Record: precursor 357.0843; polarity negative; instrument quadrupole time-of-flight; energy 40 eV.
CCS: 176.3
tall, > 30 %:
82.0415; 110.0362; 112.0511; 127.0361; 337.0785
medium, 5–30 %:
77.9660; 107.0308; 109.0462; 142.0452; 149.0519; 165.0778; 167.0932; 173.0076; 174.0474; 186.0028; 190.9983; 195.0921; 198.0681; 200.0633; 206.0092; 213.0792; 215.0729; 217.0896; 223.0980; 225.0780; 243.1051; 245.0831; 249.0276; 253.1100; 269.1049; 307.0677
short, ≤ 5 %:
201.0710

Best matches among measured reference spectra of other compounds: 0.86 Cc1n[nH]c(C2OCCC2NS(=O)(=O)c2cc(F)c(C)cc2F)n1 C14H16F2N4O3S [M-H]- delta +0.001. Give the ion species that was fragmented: [M-H]-. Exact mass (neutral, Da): 358.0911. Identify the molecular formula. C14H16F2N4O3S. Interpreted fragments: 337.0785 C14H14FN4O3S-, 206.0092 C7H6F2NO2S-, 173.0076 C7H6FO2S-, 127.0361 C7H5F2-, 112.0511 C4H6N3O-, 110.0362 C4H4N3O-, 109.0462 C7H6F-, 82.0415 C3H4N3-. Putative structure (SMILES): Cc1n[nH]c(C2OCCC2NS(=O)(=O)c2ccc(C)c(F)c2F)n1.
